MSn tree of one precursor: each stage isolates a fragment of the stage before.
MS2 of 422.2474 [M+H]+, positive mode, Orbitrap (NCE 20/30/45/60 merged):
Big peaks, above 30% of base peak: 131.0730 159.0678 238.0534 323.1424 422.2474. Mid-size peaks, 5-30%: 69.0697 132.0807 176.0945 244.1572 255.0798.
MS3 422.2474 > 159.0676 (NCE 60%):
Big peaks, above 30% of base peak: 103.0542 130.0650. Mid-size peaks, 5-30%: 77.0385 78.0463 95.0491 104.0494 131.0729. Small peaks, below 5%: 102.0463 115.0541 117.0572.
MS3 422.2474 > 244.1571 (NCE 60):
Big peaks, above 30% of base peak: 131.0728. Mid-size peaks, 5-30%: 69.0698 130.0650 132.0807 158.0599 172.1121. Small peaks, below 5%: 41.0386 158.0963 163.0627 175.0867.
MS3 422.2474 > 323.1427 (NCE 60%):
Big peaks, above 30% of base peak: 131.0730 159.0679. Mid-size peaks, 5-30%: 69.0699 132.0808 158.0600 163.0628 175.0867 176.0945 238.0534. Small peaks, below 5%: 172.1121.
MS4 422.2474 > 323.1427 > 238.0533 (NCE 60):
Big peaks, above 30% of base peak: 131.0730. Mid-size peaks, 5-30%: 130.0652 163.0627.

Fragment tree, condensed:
C22H36N3O3S+ -(C12H27N2O2S)-> C10H9NO+
C22H36N3O3S+ -(C7H16NO2S)-> C15H20N2O+
C22H36N3O3S+ -(C6H13N)-> C16H23N2O3S+ -(C5H11N)-> C11H12NO3S+
{"formula": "C22H35N3O3S", "smiles": "C(C)(C)C(CNC(=O)c1ccc2c(c1)CCCN2S(C)(=O)=O)N1CCC(C)CC1"}
